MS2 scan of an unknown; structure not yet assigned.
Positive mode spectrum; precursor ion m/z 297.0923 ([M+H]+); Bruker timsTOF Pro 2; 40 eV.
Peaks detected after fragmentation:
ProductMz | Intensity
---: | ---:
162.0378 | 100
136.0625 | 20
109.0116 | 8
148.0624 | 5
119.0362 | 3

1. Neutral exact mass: 296.0844
2. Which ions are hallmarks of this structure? 136.0625 = protonated adenine
3. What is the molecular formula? C14H12N6S
4. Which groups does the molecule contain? aniline nitrogen, benzene ring, imidazole, thiazole, pyrimidine
5. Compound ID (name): N-[2-(1,3-benzothiazol-2-yl)ethyl]-7H-purin-6-amine
6. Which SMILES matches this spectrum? c1ccc2sc(CCNc3ncnc4nc[nH]c34)nc2c1
